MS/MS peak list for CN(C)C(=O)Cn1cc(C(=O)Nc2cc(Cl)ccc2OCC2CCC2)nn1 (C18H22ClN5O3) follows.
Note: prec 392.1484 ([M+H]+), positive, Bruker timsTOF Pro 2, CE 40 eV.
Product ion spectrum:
70.066 43
72.045 28
82.030 95
82.066 31
86.061 999
99.092 35
112.064 41
113.072 33
125.071 201
127.088 32
153.067 141
154.006 86
166.006 158
168.022 42
187.051 123
188.058 93
189.066 78
194.001 78
195.032 52
223.027 549
CCS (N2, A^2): 198.9
